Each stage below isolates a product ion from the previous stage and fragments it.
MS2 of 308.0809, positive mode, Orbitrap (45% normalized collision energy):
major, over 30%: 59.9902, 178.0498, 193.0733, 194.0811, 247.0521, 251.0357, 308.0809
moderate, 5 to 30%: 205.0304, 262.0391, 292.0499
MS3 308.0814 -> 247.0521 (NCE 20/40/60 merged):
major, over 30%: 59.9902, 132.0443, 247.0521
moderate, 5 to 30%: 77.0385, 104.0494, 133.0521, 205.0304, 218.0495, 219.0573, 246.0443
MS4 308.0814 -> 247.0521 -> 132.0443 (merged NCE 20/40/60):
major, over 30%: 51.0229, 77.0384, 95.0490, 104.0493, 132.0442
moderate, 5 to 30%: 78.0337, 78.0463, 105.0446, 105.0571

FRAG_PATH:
C12H14N5O3S+ -(C2H5O2)-> C10H9N5OS+
{"adduct": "[M+H]+", "formula": "C12H13N5O3S", "smiles": "c1c(-c2nnc3sc(N)nn23)cc(OC)c(OC)c1OC"}
